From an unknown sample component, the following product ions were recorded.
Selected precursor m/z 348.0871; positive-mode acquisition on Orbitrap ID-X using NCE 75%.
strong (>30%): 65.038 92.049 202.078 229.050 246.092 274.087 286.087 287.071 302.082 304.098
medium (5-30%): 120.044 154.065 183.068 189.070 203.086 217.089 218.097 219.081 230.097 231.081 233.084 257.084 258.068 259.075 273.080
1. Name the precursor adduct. [M+H]+
2. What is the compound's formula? C20H13NO5
3. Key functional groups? lactone, phenol, aniline nitrogen, benzene ring
4. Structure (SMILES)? Nc1ccc2c(c1)C1(OC2=O)c2ccc(O)cc2Oc2cc(O)ccc21
5. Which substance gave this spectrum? 6-Aminofluorescein
